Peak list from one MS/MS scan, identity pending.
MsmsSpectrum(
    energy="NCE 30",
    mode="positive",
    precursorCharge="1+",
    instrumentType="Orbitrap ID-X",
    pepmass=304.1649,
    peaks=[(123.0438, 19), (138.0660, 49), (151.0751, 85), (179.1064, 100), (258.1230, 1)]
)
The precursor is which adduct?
[M+H]+
So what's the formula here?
C16H21N3O3
What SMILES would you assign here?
CCOc1ccc(CNc2nc(=O)cc(C)[nH]2)cc1OCC
